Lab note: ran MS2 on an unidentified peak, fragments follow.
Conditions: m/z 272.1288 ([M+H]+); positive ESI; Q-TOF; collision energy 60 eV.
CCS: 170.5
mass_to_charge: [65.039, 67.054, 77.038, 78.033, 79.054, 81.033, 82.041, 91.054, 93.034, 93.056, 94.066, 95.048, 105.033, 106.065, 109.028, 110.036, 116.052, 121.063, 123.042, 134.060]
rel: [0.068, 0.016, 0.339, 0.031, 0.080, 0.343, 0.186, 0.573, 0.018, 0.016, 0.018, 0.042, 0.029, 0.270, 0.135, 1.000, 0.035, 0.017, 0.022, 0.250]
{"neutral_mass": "271.1208", "precursor_ion": "C16H18NO3+", "formula": "C16H17NO3", "smiles": "CCOc1ccc(OCC(=O)Nc2ccccc2)cc1"}
